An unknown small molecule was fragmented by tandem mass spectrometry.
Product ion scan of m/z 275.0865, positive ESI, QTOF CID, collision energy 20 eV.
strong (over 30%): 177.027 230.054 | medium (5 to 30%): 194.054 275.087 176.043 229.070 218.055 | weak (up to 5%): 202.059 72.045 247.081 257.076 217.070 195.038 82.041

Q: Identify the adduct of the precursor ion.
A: [M+H]+
Q: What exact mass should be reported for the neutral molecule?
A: 274.0790
Q: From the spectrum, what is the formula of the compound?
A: C9H9F3N6O
Q: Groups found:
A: amide; pyrazole; trifluoromethyl
Q: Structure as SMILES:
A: O=C(NCc1c[nH]nn1)c1ccn(CC(F)(F)F)n1
